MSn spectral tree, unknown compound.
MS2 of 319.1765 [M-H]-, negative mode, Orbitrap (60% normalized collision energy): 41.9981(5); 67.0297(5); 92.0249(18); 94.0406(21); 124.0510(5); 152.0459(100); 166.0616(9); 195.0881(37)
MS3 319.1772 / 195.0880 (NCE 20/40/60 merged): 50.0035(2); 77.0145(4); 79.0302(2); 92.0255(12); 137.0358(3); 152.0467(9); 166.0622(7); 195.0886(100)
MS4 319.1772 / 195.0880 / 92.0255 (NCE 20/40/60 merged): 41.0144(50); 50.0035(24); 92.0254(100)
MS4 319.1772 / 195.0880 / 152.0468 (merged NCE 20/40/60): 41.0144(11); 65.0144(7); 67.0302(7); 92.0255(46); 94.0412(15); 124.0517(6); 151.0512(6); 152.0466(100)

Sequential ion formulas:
C16H23N4O3-, minus C8H12O gives C8H11N4O2-, minus C4H9NO2 gives C4H2N3-
C16H23N4O3-, minus C8H12O gives C8H11N4O2-, minus C2H5N gives C6H6N3O2-
1. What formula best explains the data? C16H24N4O3
2. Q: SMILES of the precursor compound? COC(=O)c1nccc(NCCNC(=O)CC2CCCCC2)n1
